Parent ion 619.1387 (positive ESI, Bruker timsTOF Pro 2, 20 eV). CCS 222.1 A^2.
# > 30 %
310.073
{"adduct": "[2M+H]+", "formula": "C12H14F3NO3S", "rdbe": "5"}
